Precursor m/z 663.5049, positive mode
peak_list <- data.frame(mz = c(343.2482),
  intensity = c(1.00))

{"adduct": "[2M+Na]+", "formula": "C18H32N4O", "instrument": "Bruker timsTOF Pro 2", "collision_energy": "40 eV", "ccs": "256.1"}
